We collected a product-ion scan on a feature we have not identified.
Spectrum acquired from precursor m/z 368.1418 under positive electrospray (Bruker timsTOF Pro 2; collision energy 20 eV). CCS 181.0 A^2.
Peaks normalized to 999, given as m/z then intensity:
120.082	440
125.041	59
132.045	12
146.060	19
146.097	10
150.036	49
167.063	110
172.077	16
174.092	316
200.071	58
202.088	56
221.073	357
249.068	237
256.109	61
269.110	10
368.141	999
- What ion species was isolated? [M+H]+
- Proposed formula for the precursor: C20H19FN3O3+
- formula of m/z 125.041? C7H6FO+
- Which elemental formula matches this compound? C20H18FN3O3
- SMILES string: c1ccc(OCc2noc(C3CC(=O)N(c4ccc(C)cc4)C3)n2)cc1F
